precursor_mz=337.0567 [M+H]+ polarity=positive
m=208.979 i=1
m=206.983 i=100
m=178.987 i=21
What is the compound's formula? C13H12ClF3N2O3
Substructures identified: amide, alcohol, benzene ring, pyrrolidine, trifluoromethyl, aryl chloride
What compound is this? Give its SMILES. NC(=O)C1(O)CCN(C(=O)c2ccc(Cl)c(C(F)(F)F)c2)C1
Proposed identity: 1-[4-chloro-3-(trifluoromethyl)benzoyl]-3-hydroxypyrrolidine-3-carboxamide
MS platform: Bruker timsTOF Pro 2
Collision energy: 40 eV
Collision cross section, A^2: 170.7
